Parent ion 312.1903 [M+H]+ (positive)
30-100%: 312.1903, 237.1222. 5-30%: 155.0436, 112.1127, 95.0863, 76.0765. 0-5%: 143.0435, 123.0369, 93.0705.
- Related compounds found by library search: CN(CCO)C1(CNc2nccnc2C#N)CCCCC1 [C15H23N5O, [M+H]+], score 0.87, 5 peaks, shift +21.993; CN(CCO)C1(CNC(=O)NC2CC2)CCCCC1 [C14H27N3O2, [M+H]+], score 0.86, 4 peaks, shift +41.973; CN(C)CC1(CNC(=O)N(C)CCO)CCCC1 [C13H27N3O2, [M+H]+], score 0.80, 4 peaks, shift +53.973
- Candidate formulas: C13H24F3N3O2 (+3.1 ppm), C13H27F2N3OS (-4.1 ppm), C11H29N5OS2 (+5.4 ppm), C16H23F2N3O (+6.8 ppm); 17 CHNOPSFCl formulas within 10 ppm
- So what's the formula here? C13H24F3N3O2
- Calculated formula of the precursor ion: C13H25F3N3O2+
- Label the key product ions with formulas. 237.1222 C10H16F3N2O+, 155.0436 C4H6F3N2O+, 112.1127 C7H14N+, 95.0863 C7H11+, 76.0765 C3H10NO+
- What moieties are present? alcohol; tertiary amine; urea; trifluoromethyl
- Enter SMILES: CN(CCO)C1(CNC(=O)NCC(F)(F)F)CCCCC1
- Instrument: Bruker timsTOF Pro 2
- CE: 20/40/60 eV combined
- Collision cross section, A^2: 165.7
